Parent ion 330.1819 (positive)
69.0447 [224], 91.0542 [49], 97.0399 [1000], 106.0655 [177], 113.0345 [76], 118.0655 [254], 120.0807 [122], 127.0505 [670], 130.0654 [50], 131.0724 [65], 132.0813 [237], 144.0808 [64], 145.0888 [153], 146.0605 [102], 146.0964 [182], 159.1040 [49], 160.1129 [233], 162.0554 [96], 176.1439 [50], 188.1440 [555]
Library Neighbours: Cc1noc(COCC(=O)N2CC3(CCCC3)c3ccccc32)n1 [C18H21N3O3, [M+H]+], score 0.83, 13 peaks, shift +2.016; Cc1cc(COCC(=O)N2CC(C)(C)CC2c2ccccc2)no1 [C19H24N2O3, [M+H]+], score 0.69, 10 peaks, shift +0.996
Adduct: [M+H]+
Neutral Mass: 329.1739
Candidate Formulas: C18H23N3O3 (+2.1 ppm), C13H24ClN7O (+4.7 ppm), C13H29F2N3S2 (-7.5 ppm), C11H28N3O6P (+9.3 ppm), C16H22F3N3O (+9.5 ppm); 35 CHNOPSFCl formulas within 10 ppm
Formula: C18H23N3O3
Rdbe: 9
Smiles: CCCC1CCc2ccccc2N1C(=O)COCc1nc(C)no1
Instrument: Bruker timsTOF Pro 2
Collision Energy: 40 eV
Ccs: 178.7
